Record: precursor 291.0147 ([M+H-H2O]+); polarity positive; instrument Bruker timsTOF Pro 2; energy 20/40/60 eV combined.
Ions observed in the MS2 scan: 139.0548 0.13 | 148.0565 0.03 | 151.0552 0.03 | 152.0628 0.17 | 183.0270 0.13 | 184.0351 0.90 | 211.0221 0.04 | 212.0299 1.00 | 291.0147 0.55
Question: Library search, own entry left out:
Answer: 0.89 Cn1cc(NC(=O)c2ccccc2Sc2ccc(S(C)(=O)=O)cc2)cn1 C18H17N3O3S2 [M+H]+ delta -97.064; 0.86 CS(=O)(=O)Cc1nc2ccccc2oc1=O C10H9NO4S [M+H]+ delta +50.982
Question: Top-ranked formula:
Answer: C14H12O4S2
Question: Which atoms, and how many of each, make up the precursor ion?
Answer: C14H11O3S2+
Question: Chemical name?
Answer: 2-[(4-methanesulfonylphenyl)sulfanyl]benzoic acid
Question: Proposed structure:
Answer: c1(C(=O)O)ccccc1Sc1ccc(S(C)(=O)=O)cc1
